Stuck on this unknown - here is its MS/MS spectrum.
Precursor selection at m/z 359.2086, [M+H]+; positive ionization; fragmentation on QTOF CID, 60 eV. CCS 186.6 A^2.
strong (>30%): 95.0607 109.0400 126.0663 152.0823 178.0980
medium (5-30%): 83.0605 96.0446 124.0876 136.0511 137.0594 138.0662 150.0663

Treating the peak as [M+H]+ leaves a neutral of 359.2086 - 1.0073 = 358.2013 Da.
The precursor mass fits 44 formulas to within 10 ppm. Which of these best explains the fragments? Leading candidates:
C12H26N10OS +0.4 ppm, 100%
C16H27FN4O4 -0.9 ppm, 100%
C19H26N4O3 +2.3 ppm, 100%
C14H27ClN8O +4.7 ppm, 100%
C13H27N8O2P +5.2 ppm, 100%
Tied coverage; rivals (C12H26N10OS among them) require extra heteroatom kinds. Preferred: C19H26N4O3, +2.3 ppm, RDBE 9.
Identify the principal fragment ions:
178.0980 C9H12N3O+, loss of C10H15NO2
152.0823 C7H10N3O+, loss of C12H17NO2
126.0663 C5H8N3O+, loss of C14H19NO2
109.0400 C5H5N2O+, loss of C14H22N2O2
95.0607 C5H7N2+, loss of C14H20N2O3
Substructures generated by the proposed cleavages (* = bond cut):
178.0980 *CCN(CC*)c1nccc(OC)n1
126.0663 *N(*)c1nccc(OC)n1
109.0400 *c1nccc(OC)n1
95.0607 *CN1CCN(*)CC1
Top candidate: 2-{4-[2-(2-ethoxyphenoxy)ethyl]piperazin-1-yl}-4-methoxypyrimidine, C19H26N4O3, SMILES CCOc1ccccc1OCCN1CCN(c2nccc(OC)n2)CC1
